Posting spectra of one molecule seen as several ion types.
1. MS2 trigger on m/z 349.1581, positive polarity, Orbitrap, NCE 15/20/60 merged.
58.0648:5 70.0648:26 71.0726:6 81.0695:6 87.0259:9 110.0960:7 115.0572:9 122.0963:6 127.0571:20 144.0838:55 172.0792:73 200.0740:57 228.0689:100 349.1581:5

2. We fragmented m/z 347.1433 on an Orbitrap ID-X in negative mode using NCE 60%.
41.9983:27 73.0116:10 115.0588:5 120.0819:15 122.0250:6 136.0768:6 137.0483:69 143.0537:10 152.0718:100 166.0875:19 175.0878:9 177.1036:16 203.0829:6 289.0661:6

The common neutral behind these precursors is 348.1508 from 349.1581 as [M+H]+; 348.1506 from 347.1433 as [M-H]-.
Q: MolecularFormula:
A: C18H24N2O3S
Q: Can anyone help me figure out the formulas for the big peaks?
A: from the [M-H]- precursor, 177.1036 C10H13N2O-; 166.0875 C9H12NO2-; 152.0718 C8H10NO2-; 137.0483 C7H7NO2-; 41.9983 CNO-
Q: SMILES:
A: CCC1SC(CC)C(=O)N(CC(=O)Nc2cccc(C)c2C)C1=O
